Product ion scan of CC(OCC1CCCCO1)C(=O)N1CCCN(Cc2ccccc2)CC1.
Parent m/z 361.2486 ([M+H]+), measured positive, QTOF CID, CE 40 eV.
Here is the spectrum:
MZ	91.054	81.070	99.081	191.155	154.111	98.084	217.170	79.054
rel_int	100	60	58	21	14	13	12	11
